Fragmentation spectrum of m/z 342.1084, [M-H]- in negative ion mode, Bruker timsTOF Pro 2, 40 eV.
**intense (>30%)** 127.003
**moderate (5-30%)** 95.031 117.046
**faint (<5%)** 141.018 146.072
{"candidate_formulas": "C12H26ClN3O2S2 (+0.5 ppm), C18H18FN3OS (+0.6 ppm), C8H16F3N9OS (+1.8 ppm), C14H18FN3O6 (-6.7 ppm), C18H13N7O (-7.2 ppm); 70 CHNOPSFCl formulas within 10 ppm", "formula": "C18H18FN3OS", "fragments": "141.018 C7H6FS-, 127.003 C6H4FS-, 117.046 C7H5N2-, 95.031 C6H4F-", "rdbe": "11", "smiles": "c1(SCC(=O)NCc2nc3ccccc3n2CC)ccc(F)cc1"}
